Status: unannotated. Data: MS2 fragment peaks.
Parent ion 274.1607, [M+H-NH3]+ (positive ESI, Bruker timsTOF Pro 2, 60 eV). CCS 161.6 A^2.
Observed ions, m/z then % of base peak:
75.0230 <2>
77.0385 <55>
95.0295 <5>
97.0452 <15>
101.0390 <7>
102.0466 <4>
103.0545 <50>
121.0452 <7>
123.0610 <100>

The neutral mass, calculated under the [M+H-NH3]+ assumption, is 274.1607 + 16.0193 = 290.1800 Da.
10 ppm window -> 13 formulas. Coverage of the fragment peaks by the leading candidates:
C17H23FN2O +1.8 ppm, 100%
C14H24F2N2O2 -2.1 ppm, 71%
C10H20F2N8 +7.1 ppm, 97%
C14H27FN2OS -9.8 ppm, 71%
Final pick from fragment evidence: C17H23FN2O, at +1.8 ppm, RDBE 7.
Major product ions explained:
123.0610 C8H8F+, loss of C9H13NO
121.0452 C8H6F+, loss of C9H15NO
103.0545 C8H7+, loss of C9H14FNO
102.0466 C8H6+, loss of C9H15FNO
101.0390 C8H5+, loss of C9H16FNO
97.0452 C6H6F+, loss of C11H15NO
95.0295 C6H4F+, loss of C11H17NO
77.0385 C6H5+, loss of C11H16FNO; phenyl
Fragment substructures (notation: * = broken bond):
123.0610 *Cc1ccc(F)cc1C
121.0452 *Cc1ccc(F)cc1C
103.0545 *Cc1ccc(*)cc1C
102.0466 *Cc1ccc(*)cc1C
The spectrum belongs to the C17H23FN2O compound c1(C)cc(F)ccc1CN(C)C(=O)C1CC2CC(N)C2C1.
